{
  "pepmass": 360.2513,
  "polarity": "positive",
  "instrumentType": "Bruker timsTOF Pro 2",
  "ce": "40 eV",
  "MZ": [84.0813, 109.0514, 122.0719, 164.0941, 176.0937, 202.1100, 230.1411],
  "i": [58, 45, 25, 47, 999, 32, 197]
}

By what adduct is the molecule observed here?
[M+H]+
Q: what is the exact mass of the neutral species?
359.2434
Formula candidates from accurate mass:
C20H32F3NO (+1.2 ppm), C18H29N7O (+1.9 ppm), C18H37N3S2 (+3.2 ppm), C23H31F2N (+4.4 ppm); 18 CHNOPSFCl formulas within 10 ppm
From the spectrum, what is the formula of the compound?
C18H29N7O
Major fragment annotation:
230.1411 C12H16N5+, 202.1100 C10H12N5+, 176.0937 C8H10N5+, 164.0941 C7H10N5+, 84.0813 C5H10N+
Structure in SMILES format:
Cc1nc2ncnn2c(N2CCC(N(C)CC(=O)NC(C)C)CC2)c1C
